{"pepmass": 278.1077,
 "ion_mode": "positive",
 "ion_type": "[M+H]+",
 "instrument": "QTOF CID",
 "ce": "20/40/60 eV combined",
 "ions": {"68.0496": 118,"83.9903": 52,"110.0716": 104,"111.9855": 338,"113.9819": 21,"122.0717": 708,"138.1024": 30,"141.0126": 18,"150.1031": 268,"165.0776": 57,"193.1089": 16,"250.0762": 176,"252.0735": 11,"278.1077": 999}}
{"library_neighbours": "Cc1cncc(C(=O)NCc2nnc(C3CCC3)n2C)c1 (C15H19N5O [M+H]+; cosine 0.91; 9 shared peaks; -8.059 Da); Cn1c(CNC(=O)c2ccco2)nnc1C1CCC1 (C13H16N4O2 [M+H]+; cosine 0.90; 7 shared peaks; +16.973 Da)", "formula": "C12H15N5OS", "precursor_ion": "C12H16N5OS+", "groups": "amide; thiazole", "smiles": "Cn1c(CNC(=O)c2cscn2)nnc1C1CCC1"}
